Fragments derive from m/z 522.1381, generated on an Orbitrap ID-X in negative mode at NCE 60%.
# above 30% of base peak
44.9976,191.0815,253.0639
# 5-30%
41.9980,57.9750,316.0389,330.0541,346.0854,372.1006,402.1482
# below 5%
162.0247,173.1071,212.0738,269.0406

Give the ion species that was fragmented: [M+HCOO]-
What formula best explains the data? C22H27N3O5S2
Annotated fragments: 57.9750 CNS-, 41.9980 CNO-
Q: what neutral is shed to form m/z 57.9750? C22H28N2O7S
Unsaturation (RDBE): 11
Any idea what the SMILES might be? CCCCN1C(SCC(=O)NCc2cccc(OC)c2OC)=NS(=O)(=O)c2ccccc21
